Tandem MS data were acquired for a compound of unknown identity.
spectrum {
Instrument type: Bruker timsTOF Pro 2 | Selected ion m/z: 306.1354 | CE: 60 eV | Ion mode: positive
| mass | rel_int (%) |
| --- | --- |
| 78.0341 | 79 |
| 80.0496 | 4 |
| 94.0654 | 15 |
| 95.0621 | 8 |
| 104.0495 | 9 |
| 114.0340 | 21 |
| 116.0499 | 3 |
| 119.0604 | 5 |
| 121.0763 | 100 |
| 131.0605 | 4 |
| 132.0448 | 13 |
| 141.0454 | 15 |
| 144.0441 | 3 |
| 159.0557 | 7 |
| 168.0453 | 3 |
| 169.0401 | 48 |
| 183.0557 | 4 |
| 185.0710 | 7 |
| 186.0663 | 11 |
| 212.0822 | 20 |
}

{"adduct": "[M+H]+", "formula": "C17H15N5O", "smiles": "c1ccc(NCCNc2ncnc3c2oc2ccccc23)nc1"}
